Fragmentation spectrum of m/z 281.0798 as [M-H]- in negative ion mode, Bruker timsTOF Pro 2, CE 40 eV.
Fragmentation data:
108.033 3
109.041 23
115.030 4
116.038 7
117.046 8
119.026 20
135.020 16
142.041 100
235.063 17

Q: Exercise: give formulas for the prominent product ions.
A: 135.020 C6H3N2O2-; 119.026 C6H3N2O-; 109.041 C5H5N2O-
Q: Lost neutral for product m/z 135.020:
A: C7H6N4
Q: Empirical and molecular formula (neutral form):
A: C13H10N6O2
Q: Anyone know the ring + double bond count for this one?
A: 12
Q: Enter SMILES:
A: c1nnnn1-c1cccc(C(=O)Nc2cnccc2O)c1
